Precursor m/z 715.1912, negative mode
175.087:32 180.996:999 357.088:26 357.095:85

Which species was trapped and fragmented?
[2M-H]-
Provide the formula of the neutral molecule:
C18H18N2O4S
Fragment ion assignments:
180.996 C8H5O3S-, 175.087 C10H11N2O-
What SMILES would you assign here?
CS(=O)(=O)c1ccccc1C(=O)Nc1cccc(OCCCC#N)c1
Instrument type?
Bruker timsTOF Pro 2
Collision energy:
40 eV
